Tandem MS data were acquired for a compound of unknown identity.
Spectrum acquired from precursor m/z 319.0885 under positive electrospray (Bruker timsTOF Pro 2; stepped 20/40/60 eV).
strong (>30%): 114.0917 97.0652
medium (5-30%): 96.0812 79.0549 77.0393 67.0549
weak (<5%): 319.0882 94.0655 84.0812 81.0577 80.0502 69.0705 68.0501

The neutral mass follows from [M+H]+ as 319.0885 - 1.0073 = 318.0812 Da.
Of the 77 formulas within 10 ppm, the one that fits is C13H19ClN2O3S (+2.3 ppm, RDBE 5).
The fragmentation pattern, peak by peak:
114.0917 C6H12NO+, loss of C7H8ClNO2S
97.0652 C6H9O+, loss of C7H11ClN2O2S
96.0812 C6H10N+, loss of C7H10ClNO3S
84.0812 C5H10N+, loss of C8H10ClNO3S
79.0549 C6H7+, loss of C7H13ClN2O3S
77.0393 C6H5+, loss of C7H15ClN2O3S; phenyl
67.0549 C5H7+, loss of C8H13ClN2O3S
Portions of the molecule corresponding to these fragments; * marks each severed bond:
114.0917 *C1(CN)CCOCC1
97.0652 *CC1(*)CCOCC1
Formula C13H19ClN2O3S - structure Cc1ccc(Cl)c(S(=O)(=O)NC2(CN)CCOCC2)c1.
